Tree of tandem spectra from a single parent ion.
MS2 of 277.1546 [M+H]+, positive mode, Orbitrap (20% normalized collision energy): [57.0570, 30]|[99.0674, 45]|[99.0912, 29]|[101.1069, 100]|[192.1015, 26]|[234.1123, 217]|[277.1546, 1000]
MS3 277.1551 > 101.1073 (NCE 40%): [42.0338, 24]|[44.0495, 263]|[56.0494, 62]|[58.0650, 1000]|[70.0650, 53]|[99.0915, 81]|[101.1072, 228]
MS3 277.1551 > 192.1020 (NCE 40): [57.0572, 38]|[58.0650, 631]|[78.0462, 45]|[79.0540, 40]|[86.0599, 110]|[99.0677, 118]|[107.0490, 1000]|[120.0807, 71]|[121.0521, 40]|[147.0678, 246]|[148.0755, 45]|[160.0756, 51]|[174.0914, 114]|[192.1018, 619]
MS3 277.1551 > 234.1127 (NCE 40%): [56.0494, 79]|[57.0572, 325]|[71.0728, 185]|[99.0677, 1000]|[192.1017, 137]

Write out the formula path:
C15H21N2O3+ -(C10H8O3)-> C5H13N2+
C15H21N2O3+ -(C4H7NO)-> C11H14NO2+
C15H21N2O3+ -(C2H5N)-> C13H16NO3+
- Formula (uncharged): C15H20N2O3
- Best-matching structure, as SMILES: CC(=O)c1ccc(OCC(=O)N2CCN(C)CC2)cc1
